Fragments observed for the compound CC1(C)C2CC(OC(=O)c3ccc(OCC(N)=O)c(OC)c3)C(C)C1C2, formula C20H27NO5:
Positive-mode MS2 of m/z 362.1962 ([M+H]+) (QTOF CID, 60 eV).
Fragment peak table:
77.0387   0.231 (C6H5+) | 79.0542   0.281 (C6H7+) | 81.0698   0.506 (C6H9+) | 91.0547   0.094 (C7H7+) | 93.0340   0.098 (C6H5O+) | 93.0704   0.133 (C7H9+) | 94.0419   0.107 (C6H6O+) | 95.0858   0.158 (C7H11+) | 121.0287   0.111 (C7H5O2+) | 149.0242   0.198 (C8H5O3+) | 165.0188   0.880 (C8H5O4+) | 166.0264   1.000
CCS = 202.5
